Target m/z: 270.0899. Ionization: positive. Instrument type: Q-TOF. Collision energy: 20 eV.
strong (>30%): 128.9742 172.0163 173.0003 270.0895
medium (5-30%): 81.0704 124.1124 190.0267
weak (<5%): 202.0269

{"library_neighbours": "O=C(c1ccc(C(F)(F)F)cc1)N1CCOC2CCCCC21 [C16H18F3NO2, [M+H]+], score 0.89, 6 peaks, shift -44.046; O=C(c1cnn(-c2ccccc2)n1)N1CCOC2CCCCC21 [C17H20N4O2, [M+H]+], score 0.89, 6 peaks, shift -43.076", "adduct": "[M+H]+", "formula": "C13H16ClNO3", "fragments": "173.0003 C7H6ClO3+; 172.0163 C7H7ClNO2+; 128.9742 C5H2ClO2+", "name": "4-(5-chlorofuran-2-carbonyl)-octahydro-2H-1,4-benzoxazine", "smiles": "O=C(c1ccc(Cl)o1)N1CCOC2CCCCC21"}
